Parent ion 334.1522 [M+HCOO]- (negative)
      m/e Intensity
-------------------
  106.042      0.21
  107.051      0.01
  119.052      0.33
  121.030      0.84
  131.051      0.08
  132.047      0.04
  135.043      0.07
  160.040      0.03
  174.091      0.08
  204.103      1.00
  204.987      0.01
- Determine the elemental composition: C14H19N5O2
- Translate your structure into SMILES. CC(c1nnnn1C)N1CCOC(c2cccc(O)c2)C1
- Instrument: Bruker timsTOF Pro 2
- CE: 60 eV
- Collision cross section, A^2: 171.6
